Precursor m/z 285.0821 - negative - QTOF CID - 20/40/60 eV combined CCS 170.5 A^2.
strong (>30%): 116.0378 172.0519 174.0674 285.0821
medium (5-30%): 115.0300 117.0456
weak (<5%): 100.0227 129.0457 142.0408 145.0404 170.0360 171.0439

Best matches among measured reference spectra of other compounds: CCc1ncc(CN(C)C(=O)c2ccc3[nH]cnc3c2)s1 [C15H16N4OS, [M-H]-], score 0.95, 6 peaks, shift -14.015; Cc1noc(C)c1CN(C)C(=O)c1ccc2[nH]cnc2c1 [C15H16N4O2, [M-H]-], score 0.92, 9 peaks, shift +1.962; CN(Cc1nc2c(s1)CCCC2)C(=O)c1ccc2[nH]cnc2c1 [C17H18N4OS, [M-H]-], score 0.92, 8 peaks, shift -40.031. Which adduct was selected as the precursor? [M-H]-. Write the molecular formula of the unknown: C14H14N4OS. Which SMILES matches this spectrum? Cc1ncc(CN(C)C(=O)c2ccc3[nH]cnc3c2)s1.
